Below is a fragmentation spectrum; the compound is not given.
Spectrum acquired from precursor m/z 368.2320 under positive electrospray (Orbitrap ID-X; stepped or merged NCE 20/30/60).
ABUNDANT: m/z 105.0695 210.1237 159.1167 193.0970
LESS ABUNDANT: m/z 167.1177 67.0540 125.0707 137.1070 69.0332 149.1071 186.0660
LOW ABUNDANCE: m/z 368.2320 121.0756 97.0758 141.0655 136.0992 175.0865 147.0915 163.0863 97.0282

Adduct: [M+H]+
Formula: C22H29N3O2
Smiles: CCn1ccnc1C1OCCC1C(=O)NC1(c2cccc(C)c2)CCCC1
